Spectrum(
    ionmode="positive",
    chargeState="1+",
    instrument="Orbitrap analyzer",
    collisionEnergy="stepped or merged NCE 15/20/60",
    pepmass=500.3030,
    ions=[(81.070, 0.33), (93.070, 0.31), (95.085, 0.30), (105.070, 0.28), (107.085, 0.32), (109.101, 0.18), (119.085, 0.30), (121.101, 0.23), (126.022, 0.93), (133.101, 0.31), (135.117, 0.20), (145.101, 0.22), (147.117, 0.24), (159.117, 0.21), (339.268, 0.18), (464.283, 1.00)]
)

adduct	[M+H]+
neutral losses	H4O2 (two waters) to 464.283
formula	C26H45NO6S
smiles	O=C(CCC(C)C1CCC2C3C(O)CC4CC(O)CCC4(C)C3CCC12C)NCCS(=O)(=O)O
